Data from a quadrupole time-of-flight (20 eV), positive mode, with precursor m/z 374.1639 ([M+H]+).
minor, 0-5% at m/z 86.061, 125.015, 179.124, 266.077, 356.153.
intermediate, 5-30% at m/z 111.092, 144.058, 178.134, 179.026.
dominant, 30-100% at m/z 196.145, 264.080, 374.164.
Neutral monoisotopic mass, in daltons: 373.1557. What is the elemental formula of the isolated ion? C20H25ClN3O2+. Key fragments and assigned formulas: 264.080 C14H15ClNO2+; 196.145 C10H18N3O+; 179.026 C10H8ClO+. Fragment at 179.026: C10H8ClO+. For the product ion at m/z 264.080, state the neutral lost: C6H10N2. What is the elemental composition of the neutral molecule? C20H24ClN3O2. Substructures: amide; benzene ring; pyrazole; aryl chloride. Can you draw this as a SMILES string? Cc1nn(C)c(C)c1C1OCCC1NC(=O)C1CC1c1ccc(Cl)cc1.
